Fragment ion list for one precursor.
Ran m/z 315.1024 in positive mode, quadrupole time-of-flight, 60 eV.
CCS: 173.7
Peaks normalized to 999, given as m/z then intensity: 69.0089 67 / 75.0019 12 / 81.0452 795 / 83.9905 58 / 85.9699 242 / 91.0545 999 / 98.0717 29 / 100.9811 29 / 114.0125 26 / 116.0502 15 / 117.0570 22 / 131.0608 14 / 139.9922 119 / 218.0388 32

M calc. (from [M+H]+): 315.1024 - 1.0073 = 314.0951 Da
Within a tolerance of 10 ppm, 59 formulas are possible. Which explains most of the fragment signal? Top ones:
C14H14N6OS +0.5 ppm, 100%
C11H15FN6O2S -3.2 ppm, 100%
C13H18N2O5S +4.7 ppm, 100%
C12H19N4O2PS -4.8 ppm, 100%
Coverage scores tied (C14H14N6OS, C13H18N2O5S); formula set to C14H14N6OS (+0.5 ppm, RDBE 11).
Annotated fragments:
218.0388 C10H8N3OS+, loss of C4H7N3
139.9922 C4H2N3OS+, loss of C10H13N3
91.0545 C7H7+, loss of C7H8N6OS; benzyl/tropylium
83.9905 C3H2NS+, loss of C11H13N5O
81.0452 C4H5N2+, loss of C10H10N4OS
69.0089 C2HN2O+, loss of C12H14N4S
Candidate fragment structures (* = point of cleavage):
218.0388 *C(=O)Nc1nnc(Cc2ccccc2)s1
139.9922 *Cc1nnc(NC(*)=O)s1
91.0545 *Cc1ccccc1
81.0452 *Cc1cc[nH]n1
The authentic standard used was 1-(5-benzyl-1,3,4-thiadiazol-2-yl)-3-[(1H-pyrazol-3-yl)methyl]urea, C14H14N6OS, SMILES O=C(NCc1cc[nH]n1)Nc1nnc(Cc2ccccc2)s1.
